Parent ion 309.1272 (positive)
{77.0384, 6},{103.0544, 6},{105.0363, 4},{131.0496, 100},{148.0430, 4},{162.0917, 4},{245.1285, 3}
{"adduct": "[M+H]+", "neutral_mass": "308.1195", "candidate_formulas": "C15H20N2O3S (+1.5 ppm), C10H15F3N6O2 (-3.0 ppm), C8H17FN8O2S (+6.5 ppm), C8H20F3N4O3P (-8.4 ppm), C9H20ClF3N4O2 (-9.0 ppm); 42 CHNOPSFCl formulas within 10 ppm", "formula": "C15H20N2O3S", "groups": "urea; benzene ring; furan", "smiles": "CN(Cc1cc2ccccc2o1)C(=O)NCCCS(C)=O", "instrument": "Bruker timsTOF Pro 2", "collision_energy": "stepped 20/40/60 eV", "ccs": "168.9"}
